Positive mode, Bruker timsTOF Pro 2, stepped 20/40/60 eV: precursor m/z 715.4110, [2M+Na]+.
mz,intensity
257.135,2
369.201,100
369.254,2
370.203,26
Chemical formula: C17H26N6O2.
